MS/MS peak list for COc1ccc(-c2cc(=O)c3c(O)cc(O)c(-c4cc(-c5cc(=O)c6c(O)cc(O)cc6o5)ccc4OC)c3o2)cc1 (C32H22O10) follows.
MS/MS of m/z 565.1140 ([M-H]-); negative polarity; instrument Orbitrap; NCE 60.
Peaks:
strong (>30%): 374.0418
medium (5-30%): 65.0027 107.0134 117.0342 [C8H5O-] 151.0030 [C7H3O4-] 357.0391 389.0651 401.0289 415.0437 [C23H11O8-] 517.0560 [C30H13O9-] 518.0623 [C30H14O9-] 533.0844 [C31H17O9-]
